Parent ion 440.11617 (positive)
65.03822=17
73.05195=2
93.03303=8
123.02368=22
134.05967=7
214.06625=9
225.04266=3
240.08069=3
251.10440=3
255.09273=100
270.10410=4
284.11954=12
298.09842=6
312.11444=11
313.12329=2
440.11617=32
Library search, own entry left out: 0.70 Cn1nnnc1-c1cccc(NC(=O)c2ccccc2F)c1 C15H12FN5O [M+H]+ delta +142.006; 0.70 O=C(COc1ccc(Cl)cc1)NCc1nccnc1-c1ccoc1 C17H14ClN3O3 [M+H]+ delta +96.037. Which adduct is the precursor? [M+H]+. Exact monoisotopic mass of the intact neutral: 439.1099. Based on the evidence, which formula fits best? C23H19ClFN3O3. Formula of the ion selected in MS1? C23H20ClFN3O3+. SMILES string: CC(=NNC(=O)COc1ccccc1Cl)c1ccc(NC(=O)c2cccc(F)c2)cc1. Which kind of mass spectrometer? Orbitrap ID-X. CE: NCE 20/30/60 merged.
